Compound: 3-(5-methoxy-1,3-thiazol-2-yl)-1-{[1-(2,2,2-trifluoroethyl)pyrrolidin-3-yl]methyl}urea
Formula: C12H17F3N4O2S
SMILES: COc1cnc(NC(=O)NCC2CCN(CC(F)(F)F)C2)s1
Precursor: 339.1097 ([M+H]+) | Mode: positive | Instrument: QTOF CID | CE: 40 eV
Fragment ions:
HIGH, above 30% of base peak: 157.007 [C5H5N2O2S+] 166.084 [C7H11F3N+]. MID, 5-30%: 89.006 113.989 [C3H2N2OS+] 116.004 131.028 [C4H7N2OS+] 141.984 [C4H2N2O2S+] 159.004 164.068 [C7H9F3N+] 183.111 [C7H14F3N2+] 209.091 [C8H12F3N2O+]. LOW, below 5%: 112.038 [C3H5F3N+] 138.051 [C5H7F3N+].
